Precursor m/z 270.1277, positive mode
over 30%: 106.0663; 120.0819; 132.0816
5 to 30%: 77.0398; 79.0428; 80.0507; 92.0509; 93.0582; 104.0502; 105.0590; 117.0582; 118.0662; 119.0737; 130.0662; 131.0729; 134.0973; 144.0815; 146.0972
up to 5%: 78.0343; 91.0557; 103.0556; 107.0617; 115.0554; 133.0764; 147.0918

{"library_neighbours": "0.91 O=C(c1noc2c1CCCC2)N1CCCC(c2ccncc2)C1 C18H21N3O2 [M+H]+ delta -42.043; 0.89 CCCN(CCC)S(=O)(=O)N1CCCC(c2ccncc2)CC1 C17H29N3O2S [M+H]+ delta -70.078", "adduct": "[M+H]+", "candidate_formulas": "C9H20FN3O3S (-1.9 ppm), C12H19N3O2S (+2.3 ppm), C8H19N3O7 (-7.0 ppm), C14H20ClNO2 (+8.1 ppm), C13H20NO3P (+8.7 ppm); 18 CHNOPSFCl formulas within 10 ppm", "formula": "C12H19N3O2S", "fragments": "132.0816 C9H10N+; 120.0819 C8H10N+; 118.0662 C8H8N+; 106.0663 C7H8N+; 80.0507 C5H6N+", "name": "N-methyl-4-(pyridin-4-yl)azepane-1-sulfonamide", "smiles": "N1(S(=O)(=O)NC)CCCC(c2ccncc2)CC1", "instrument": "Bruker timsTOF Pro 2", "collision_energy": "60 eV", "ccs": "155.8"}
